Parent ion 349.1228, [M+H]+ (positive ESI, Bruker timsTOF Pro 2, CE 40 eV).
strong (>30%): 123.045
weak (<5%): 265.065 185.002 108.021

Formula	C17H20N2O4S
Smiles	c1cc(C(=O)N(c2nc(C)c(C(=O)OCC)s2)C2CC2)oc1CC
